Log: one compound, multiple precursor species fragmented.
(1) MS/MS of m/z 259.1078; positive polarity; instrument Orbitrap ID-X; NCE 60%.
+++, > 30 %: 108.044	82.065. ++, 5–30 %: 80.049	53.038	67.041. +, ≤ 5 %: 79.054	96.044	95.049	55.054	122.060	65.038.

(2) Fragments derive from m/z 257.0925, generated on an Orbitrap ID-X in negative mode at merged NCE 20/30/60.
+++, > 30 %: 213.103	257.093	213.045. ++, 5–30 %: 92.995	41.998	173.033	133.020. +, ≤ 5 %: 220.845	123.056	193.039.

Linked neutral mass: 258.1005 from 259.1078 as [M+H]+; 258.0998 from 257.0925 as [M-H]-
- Molecular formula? C14H14N2O3
- Label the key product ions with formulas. from the [M-H]- precursor, 213.103 C13H13N2O-; 123.056 C6H7N2O-; 41.998 CNO-
- Inferred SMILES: Cc1cc(NC(=O)c2cccn2C)ccc1C(=O)O
